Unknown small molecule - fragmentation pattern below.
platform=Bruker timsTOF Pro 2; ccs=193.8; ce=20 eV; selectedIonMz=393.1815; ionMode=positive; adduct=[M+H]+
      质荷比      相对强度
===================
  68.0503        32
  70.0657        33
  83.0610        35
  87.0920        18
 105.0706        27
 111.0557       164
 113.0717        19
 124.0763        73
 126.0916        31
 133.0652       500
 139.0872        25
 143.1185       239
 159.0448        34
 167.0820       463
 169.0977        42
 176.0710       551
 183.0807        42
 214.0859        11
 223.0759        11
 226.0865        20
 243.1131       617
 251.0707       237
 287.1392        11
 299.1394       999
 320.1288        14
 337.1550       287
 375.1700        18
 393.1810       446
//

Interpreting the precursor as [M+H]+ gives M = 393.1815 - 1.0073, i.e. 392.1742 Da.
Mass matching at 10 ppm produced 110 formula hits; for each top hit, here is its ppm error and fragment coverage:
C16H24N8O2S -0.2 ppm, 100%
C23H24N2O4 +1.6 ppm, 100%
C13H22F2N8O4 +2.6 ppm, 99%
C18H25ClN6O2 +3.8 ppm, 100%
Tied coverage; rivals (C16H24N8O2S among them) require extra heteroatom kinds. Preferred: C23H24N2O4, +1.6 ppm, RDBE 13.
Going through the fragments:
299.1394 C17H19N2O3+, loss of C6H6O
243.1131 C14H15N2O2+, loss of C9H10O2
176.0710 C10H10NO2+, loss of C13H15NO2
167.0820 C8H11N2O2+, loss of C15H14O2
133.0652 C9H9O+, loss of C14H16N2O3
These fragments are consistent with 3-(phenoxymethyl)-N-(1-propanoylpyrrolidin-3-yl)-1-benzofuran-2-carboxamide, C23H24N2O4 (c1cccc(OCc2c(C(=O)NC3CCN(C(=O)CC)C3)oc3ccccc23)c1).
